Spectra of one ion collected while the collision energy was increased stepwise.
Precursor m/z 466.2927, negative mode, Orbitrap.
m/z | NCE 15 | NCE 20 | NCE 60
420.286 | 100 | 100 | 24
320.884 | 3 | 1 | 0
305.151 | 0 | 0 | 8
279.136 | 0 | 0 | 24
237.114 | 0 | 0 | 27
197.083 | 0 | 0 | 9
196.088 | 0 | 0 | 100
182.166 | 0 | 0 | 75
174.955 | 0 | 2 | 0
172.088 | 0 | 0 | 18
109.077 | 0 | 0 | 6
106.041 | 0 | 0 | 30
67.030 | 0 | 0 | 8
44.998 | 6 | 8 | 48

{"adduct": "[M+HCOO]-", "fragments": "420.286 C24H34N7-; 279.136 C15H15N6-; 172.088 C10H10N3-; 106.041 C5H4N3-", "formula": "C24H35N7", "smiles": "CCN(CC)CCCC(C)Nc1nc(C)cc(Nc2ccc3nc(C)cc(N)c3c2)n1"}
